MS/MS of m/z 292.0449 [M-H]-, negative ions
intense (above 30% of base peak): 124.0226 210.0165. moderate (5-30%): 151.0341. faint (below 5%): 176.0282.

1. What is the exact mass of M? 293.0517
2. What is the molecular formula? C10H11N7S2
3. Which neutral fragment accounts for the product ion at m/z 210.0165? C2H2N4
4. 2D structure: n1nnc(CSc2nc(N)c3c(C)c(C)sc3n2)[nH]1
5. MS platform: Bruker timsTOF Pro 2
6. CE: 40 eV
7. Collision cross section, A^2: 176.0
